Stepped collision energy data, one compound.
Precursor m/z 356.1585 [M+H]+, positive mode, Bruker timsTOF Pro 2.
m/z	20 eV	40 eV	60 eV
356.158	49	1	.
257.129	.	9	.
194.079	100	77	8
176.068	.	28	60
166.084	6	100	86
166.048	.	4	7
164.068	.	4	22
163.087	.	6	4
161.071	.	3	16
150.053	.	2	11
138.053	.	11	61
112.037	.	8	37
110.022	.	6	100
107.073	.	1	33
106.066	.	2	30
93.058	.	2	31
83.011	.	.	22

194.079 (C8H11F3NO+) dominates at low energy and 110.022 (C3H3F3N+) at high energy.
formula	C17H20F3N3O2
smiles	O=C1CCc2ccc(NC(=O)C3CCN(CC(F)(F)F)CC3)cc2N1
